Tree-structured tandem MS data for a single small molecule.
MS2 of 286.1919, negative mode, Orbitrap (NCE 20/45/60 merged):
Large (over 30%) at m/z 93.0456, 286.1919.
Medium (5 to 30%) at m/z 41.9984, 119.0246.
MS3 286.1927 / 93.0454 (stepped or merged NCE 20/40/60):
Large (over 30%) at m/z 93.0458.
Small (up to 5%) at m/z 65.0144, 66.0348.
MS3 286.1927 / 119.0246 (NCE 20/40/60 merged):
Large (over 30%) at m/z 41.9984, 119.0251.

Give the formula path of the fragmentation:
C17H24N3O-, minus C12H19NO gives C5H5N2-
C17H24N3O-, minus C11H21N gives C6H3N2O-
1. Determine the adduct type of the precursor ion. [M-H]-
2. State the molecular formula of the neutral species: C17H25N3O
3. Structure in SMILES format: C(C1CCCCC1)C1CCCN1C(=O)Nc1ccncc1
